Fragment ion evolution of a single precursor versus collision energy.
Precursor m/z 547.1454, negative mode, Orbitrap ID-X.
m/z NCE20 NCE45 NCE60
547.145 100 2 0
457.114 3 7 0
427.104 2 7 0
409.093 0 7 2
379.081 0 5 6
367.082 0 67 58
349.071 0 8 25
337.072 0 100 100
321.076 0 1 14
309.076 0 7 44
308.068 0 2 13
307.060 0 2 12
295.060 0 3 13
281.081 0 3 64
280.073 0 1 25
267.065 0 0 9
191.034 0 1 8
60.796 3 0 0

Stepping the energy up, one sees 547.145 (C26H27O13-) lose its lead to 337.072 (C19H13O6-).
Which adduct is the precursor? [M-H]-. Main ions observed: 367.082 C20H15O7-, 349.071 C20H13O6-, 337.072 C19H13O6-, 321.076 C19H13O5-, 309.076 C18H13O5-, 308.068 C18H12O5-, 307.060 C18H11O5-, 295.060 C17H11O5-. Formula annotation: C26H28O13. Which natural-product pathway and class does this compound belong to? Shikimates and Phenylpropanoids > Flavonoids. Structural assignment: O=c1cc(-c2ccccc2)oc2c(C3OC(CO)C(O)C(O)C3O)c(O)c(C3OCC(O)C(O)C3O)c(O)c12. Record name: Chrysin 6-C-arabinoside 8-C-glucoside.
